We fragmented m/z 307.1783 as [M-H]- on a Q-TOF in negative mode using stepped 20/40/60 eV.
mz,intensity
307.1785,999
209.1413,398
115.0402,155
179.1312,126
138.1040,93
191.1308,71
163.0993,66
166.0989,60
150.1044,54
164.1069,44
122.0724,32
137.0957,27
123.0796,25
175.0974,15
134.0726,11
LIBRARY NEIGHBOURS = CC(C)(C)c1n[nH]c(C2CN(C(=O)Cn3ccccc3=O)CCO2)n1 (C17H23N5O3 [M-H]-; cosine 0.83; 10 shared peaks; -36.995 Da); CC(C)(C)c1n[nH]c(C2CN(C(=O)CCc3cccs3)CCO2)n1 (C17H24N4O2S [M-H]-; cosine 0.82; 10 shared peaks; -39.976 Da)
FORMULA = C15H24N4O3
FRAGMENTS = 209.1413 C10H17N4O-; 191.1308 C10H15N4-; 179.1312 C9H15N4-; 166.0989 C8H12N3O-; 163.0993 C8H11N4-; 150.1044 C8H12N3-; 138.1040 C7H12N3-; 115.0402 C5H7O3-
GROUPS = amide; morpholine
SMILES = CC(C)(C)c1n[nH]c(C2CN(C(=O)C3CCCO3)CCO2)n1
